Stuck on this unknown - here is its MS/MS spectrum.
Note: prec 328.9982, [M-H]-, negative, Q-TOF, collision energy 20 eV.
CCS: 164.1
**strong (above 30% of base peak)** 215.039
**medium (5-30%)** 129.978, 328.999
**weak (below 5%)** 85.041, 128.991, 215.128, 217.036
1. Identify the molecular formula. C10H10ClF3N2O3S
2. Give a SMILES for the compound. S(=O)(=O)(NCCNC(=O)c1cccc(F)c1Cl)C(F)F
